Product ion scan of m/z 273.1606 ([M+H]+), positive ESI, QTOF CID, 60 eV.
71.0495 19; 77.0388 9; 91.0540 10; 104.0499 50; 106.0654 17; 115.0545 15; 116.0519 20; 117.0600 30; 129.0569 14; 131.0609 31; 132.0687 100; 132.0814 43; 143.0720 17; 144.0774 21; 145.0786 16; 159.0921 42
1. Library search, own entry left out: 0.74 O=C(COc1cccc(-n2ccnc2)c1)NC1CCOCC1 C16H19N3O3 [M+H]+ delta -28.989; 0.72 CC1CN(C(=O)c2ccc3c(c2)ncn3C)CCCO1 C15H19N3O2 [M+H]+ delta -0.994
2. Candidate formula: C16H20N2O2
3. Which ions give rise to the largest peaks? 159.0921 C10H11N2+; 132.0814 C9H10N+; 132.0687 C8H8N2+
4. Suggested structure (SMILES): C1COC(CC(=O)Nc2ccc3c(ccn3CC)c2)C1
